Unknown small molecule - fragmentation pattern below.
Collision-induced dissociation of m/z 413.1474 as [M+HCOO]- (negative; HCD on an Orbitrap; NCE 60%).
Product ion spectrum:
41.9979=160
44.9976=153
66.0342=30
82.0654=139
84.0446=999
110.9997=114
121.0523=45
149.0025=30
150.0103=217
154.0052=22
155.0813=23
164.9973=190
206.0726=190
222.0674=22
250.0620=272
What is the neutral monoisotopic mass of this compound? 368.1503
Ion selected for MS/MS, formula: C19H26ClN2O6-
Which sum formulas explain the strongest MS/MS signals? 250.0620 C13H13ClNO2-; 206.0726 C12H13ClN-; 150.0103 C8H5ClN-; 110.9997 C6H4Cl-; 84.0446 C4H6NO-; 82.0654 C5H8N-; 44.9976 CHO2-; 41.9979 CNO-
Can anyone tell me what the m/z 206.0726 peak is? C12H13ClN-
From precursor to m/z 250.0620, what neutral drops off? C6H13NO4
Which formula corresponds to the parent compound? C18H25ClN2O4
Identify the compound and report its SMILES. COC(=O)CCCNC(=O)C(CC(C)C)NC(=O)c1ccc(Cl)cc1
